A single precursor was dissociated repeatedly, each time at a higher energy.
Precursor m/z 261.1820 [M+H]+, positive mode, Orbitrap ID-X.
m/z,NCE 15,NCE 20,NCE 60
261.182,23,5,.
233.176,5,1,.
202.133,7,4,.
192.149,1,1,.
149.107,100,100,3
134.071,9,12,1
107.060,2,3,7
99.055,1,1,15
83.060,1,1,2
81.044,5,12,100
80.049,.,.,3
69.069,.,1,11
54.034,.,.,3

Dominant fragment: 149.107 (C9H13N2+) at low energy, 81.044 (C4H5N2+) at high energy.
formula	C13H20N6
smiles	CNCc1cn(Cc2ccn(C3CCCC3)n2)nn1
